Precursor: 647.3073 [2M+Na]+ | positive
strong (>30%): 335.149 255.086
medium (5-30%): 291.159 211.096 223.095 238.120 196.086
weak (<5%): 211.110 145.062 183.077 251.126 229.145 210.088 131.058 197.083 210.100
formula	C17H20N4O2
fragments	335.149 C17H20N4NaO2+, 255.086 C11H12N4NaO2+
groups	ester, pyrazole, pyrimidine
smiles	Cc1cc(C)nc(-n2cc(C(=O)OC3(C4CC4)CC3)c(C)n2)n1
instrument	Bruker timsTOF Pro 2
collision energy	60 eV
ccs	271.8
